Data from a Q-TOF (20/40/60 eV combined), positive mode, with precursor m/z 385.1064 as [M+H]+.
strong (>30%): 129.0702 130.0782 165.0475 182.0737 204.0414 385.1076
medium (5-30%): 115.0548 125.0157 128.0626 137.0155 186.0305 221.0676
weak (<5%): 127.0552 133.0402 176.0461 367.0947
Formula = C19H17ClN4O3
Fragments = 165.0475 C10H10Cl+, 130.0782 C10H10+, 129.0702 C10H9+
Smiles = Cc1cc(C(=O)NCC2(c3ccccc3Cl)CC2)nc2nc(O)[nH]c(=O)c12
